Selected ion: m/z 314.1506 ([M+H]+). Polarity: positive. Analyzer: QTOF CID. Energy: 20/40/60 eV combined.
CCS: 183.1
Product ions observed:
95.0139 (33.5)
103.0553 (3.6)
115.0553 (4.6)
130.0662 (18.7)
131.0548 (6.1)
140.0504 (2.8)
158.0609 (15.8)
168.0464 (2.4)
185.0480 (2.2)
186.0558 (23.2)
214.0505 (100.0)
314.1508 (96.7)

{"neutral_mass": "313.1426", "precursor_ion": "C17H20N3O3+", "fragments": "214.0505 C12H8NO3+, 186.0558 C11H8NO2+, 95.0139 C5H3O2+", "formula": "C17H19N3O3", "rdbe": "10", "groups": "amide, secondary amine, benzene ring, pyrrolidine, furan", "name": "N-{3-[methyl(pyrrolidin-3-yl)carbamoyl]phenyl}furan-2-carboxamide", "smiles": "CN(C(=O)c1cccc(NC(=O)c2ccco2)c1)C1CCNC1"}
